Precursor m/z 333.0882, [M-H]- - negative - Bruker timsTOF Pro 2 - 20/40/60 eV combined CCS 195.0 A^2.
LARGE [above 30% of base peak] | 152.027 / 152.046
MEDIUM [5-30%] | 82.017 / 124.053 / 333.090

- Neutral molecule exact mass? 334.0945
- Proposed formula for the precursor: C14H14ClN6O2-
- Write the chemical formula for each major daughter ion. 152.027 C8H7ClN-
- formula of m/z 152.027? C8H7ClN-
- Loss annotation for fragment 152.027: C6H7N5O2
- Write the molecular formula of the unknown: C14H15ClN6O2
- How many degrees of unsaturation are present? 10
- What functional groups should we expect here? amide; benzene ring; aryl chloride
- Name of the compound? N-[(2R)-1-(6-chloro-2,3-dihydro-1H-indol-1-yl)-1-oxopropan-2-yl]-2-(1H-1,2,3,4-tetrazol-1-yl)acetamide
- What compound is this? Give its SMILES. CC(NC(=O)Cn1cnnn1)C(=O)N1CCc2ccc(Cl)cc21
